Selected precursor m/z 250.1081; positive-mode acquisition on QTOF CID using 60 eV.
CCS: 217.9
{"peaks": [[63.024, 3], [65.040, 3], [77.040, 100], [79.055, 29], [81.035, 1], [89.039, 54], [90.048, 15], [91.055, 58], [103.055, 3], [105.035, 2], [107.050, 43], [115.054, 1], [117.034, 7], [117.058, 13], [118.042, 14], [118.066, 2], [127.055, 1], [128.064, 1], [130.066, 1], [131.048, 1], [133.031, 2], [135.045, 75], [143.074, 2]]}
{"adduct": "[M+H]+", "neutral_mass": "249.1001", "diagnostic_ions": "91.055 = benzyl/tropylium; 77.040 = phenyl", "formula": "C13H15NO4", "rdbe": "7", "smiles": "COC1CN(C(=O)Cc2cccc(C(=O)O)c2)C1", "name": "3-[2-(3-methoxyazetidin-1-yl)-2-oxoethyl]benzoic acid"}
